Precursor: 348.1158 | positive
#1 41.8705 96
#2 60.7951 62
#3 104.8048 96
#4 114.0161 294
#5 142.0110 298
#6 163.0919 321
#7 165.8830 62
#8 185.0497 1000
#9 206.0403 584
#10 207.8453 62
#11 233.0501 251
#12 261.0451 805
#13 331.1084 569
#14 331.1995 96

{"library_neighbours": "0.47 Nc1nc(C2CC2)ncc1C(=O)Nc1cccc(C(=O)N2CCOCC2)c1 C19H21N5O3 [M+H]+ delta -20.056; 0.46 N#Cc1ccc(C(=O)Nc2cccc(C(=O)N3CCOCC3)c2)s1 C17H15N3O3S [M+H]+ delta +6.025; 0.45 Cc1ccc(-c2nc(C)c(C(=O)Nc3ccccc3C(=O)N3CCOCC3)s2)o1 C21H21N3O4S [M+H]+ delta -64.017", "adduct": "[M+H]+", "formula": "C17H15F2N3O3", "name": "3,5-difluoro-N-[3-(morpholine-4-carbonyl)phenyl]pyridine-2-carboxamide", "smiles": "O=C(Nc1cccc(C(=O)N2CCOCC2)c1)c1ncc(F)cc1F", "instrument": "Bruker timsTOF Pro 2", "collision_energy": "40 eV", "ccs": "195.1"}
